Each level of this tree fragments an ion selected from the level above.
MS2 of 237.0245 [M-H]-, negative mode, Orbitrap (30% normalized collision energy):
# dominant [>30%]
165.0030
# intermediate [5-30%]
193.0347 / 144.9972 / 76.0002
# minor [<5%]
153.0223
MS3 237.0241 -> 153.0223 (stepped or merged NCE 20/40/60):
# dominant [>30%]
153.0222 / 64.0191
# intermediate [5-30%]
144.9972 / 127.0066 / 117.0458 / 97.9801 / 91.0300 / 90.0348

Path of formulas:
C8H8ClF2N2O2- -(CH2F2O2)-> C7H6ClN2-
Which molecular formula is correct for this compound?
C8H9ClF2N2O2
Which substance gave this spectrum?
2-[4-chloro-3-(difluoromethyl)-5-methyl-1H-pyrazol-1-yl]propanoic acid
Tentative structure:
O=C(O)C(C)n1nc(C(F)F)c(Cl)c1C
